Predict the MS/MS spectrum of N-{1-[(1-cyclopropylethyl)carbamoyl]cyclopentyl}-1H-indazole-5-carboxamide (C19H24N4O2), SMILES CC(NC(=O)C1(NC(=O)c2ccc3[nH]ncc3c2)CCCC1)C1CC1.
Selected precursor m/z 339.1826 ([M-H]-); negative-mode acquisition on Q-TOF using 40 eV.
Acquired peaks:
116.0386/7 C7H4N2-
117.0458/60 C7H5N2-
142.0414/100 C8H4N3-
160.0517/72 C8H6N3O-
195.1507/23 C11H19N2O-
210.1044/8 C13H12N3-
226.0974/5 C13H12N3O-
321.1724/19 C19H21N4O-
339.1842/66 C19H23N4O2-
